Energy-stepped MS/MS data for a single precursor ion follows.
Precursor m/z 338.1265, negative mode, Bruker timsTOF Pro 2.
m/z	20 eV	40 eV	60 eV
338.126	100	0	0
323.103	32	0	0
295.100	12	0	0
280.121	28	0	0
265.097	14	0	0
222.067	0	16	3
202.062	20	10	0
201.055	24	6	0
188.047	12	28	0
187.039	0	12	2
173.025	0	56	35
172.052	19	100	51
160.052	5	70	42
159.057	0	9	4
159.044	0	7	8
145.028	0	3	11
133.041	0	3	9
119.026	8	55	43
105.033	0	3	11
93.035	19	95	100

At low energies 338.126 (C17H16N5O3-) dominates the spectrum; 93.035 (C6H5O-) does so at high energies.
Adduct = [M-H]-
Fragments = 323.103 C16H13N5O3-; 280.121 C15H14N5O-; 172.052 C9H6N3O-; 160.052 C8H6N3O-; 145.028 C9H5O2-; 105.033 C7H5O-; 93.035 C6H5O-
Formula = C17H17N5O3
Smiles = COc1ccc(NC(=O)COc2ccccc2)cc1-n1nnnc1C
